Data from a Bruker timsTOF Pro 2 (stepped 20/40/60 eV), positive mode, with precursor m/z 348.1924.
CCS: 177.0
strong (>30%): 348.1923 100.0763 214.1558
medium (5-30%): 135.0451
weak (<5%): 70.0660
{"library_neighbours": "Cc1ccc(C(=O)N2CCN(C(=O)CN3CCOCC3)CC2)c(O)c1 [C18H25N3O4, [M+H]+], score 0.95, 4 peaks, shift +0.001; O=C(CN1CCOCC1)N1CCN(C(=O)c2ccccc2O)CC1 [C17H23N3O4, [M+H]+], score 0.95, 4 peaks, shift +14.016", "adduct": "[M+H]+", "candidate_formulas": "C18H31ClFNS (+0.4 ppm), C13H28F3N3O2S (-0.9 ppm), C10H27ClFN7O3 (+1.0 ppm), C18H25N3O4 (+1.8 ppm), C13H25F4N3O3 (+5.5 ppm); 34 CHNOPSFCl formulas within 10 ppm", "formula": "C18H25N3O4", "smiles": "Cc1ccc(O)c(C(=O)N2CCN(C(=O)CN3CCOCC3)CC2)c1"}
